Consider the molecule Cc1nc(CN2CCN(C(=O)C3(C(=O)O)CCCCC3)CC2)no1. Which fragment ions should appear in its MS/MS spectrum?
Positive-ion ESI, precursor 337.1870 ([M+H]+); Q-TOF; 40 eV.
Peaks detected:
70.066:6 79.054:11 81.070:87 83.060:4 97.077:6 99.092:100 101.108:7 109.066:58 127.076:5 167.094:15 178.147:7 183.124:12 191.155:11 206.165:5 209.166:11 253.156:7
Ion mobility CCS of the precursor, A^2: 177.5
